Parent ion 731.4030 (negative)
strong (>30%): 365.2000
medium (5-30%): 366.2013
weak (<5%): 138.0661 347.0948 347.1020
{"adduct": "[2M-H]-", "formula": "C21H26N4O2", "fragments": "365.2000 C21H25N4O2-", "groups": "amide, benzene ring, pyrazole", "smiles": "Cc1cc(C(=O)N(C)C2CN(C(=O)CC3CC3Cc3ccccc3)C2)[nH]n1", "instrument": "Bruker timsTOF Pro 2", "collision_energy": "20 eV", "ccs": "260.9"}
